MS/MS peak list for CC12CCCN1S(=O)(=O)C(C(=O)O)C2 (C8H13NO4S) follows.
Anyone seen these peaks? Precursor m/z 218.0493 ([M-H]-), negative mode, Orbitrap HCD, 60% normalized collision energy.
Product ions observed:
S, > 30 %: 63.9619 [O2S-] / 90.9854 [C2H3O2S-]. M, 5–30 %: 64.9697 [HO2S-].
